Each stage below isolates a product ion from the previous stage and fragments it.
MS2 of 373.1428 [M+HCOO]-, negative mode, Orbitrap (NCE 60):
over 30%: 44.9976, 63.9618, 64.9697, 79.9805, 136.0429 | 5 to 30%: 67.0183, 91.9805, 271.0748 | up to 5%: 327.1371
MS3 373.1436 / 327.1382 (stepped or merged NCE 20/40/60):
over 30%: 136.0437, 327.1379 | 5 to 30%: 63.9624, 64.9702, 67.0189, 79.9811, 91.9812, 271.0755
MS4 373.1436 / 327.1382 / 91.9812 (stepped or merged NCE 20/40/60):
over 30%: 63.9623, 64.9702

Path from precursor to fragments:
C16H25N2O6S-, minus CH2O2 gives C15H23N2O4S-, minus C14H21NO2 gives CH2NO2S-
{"formula": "C15H24N2O4S", "smiles": "CCCCS(=O)(=O)NCC1CCN(C(=O)c2ccoc2)CC1"}
